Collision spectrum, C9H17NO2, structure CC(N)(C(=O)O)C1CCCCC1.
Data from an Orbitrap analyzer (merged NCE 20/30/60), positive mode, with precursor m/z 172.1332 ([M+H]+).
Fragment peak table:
High (> 30 %): 67.054 / 126.127 | Mid (5–30 %): 44.049 / 55.054 / 79.054 / 81.069 / 109.101 / 172.133
